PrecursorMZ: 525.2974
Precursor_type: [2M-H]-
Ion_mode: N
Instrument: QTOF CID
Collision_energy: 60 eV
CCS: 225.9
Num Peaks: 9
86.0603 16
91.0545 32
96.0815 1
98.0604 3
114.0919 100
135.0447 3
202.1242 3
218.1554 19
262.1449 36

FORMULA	C15H21NO3
NAME	3-[2-(2-ethylbutanamido)ethyl]benzoic acid
SMILES	CCC(CC)C(=O)NCCc1cccc(C(=O)O)c1
